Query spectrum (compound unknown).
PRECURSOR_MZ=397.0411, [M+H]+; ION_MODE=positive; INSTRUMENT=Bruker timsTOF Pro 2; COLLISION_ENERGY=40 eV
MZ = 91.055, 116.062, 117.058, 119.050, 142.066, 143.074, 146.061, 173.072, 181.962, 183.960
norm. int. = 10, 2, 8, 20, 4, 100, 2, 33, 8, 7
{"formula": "C17H13BrN6O", "name": "5-(4-bromophenyl)-2-{[5-(4-methylphenyl)-1,2,4-oxadiazol-3-yl]methyl}-2H-1,2,3,4-tetrazole", "smiles": "Cc1ccc(-c2nc(Cn3nnc(-c4ccc(Br)cc4)n3)no2)cc1"}
